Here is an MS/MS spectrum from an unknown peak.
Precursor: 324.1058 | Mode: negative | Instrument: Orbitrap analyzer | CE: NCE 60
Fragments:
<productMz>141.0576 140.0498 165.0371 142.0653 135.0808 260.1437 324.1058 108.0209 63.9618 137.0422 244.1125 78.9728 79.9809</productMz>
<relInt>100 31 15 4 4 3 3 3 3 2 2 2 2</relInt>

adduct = [M-H]-
formula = C19H19NO2S
smiles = Cc1cc(C)c(S(=O)(=O)Nc2cccc3ccccc23)c(C)c1
